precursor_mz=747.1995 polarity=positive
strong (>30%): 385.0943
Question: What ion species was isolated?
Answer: [2M+Na]+
Question: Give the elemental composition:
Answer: C16H18N4O4S
Question: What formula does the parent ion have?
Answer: C32H36N8NaO8S2+
Question: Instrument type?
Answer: Bruker timsTOF Pro 2
Question: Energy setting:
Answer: 40 eV
Question: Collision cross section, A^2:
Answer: 249.5
